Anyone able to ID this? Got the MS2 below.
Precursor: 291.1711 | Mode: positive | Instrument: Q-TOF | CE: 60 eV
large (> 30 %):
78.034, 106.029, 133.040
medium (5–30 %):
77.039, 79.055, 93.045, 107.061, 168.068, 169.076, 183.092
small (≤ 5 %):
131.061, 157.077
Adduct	[M+H]+
Formula	C16H22N2O3
Name	propan-2-yl 2-{2-oxa-7-azaspiro[4.4]nonan-7-yl}pyridine-3-carboxylate
Smiles	CC(C)OC(=O)c1cccnc1N1CCC2(CCOC2)C1
